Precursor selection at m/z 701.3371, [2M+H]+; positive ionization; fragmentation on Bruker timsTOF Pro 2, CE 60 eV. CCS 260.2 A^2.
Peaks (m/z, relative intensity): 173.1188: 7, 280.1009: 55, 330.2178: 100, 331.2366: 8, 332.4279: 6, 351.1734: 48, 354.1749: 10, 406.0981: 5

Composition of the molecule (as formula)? C18H26N2O3S. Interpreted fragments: 351.1734 C18H27N2O3S+; 280.1009 C14H18NO3S+. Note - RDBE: 7. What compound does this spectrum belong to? 3-methanesulfonyl-1-{4-[(pyrrolidin-1-yl)methyl]benzoyl}piperidine. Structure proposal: CS(=O)(=O)C1CCCN(C(=O)c2ccc(CN3CCCC3)cc2)C1.
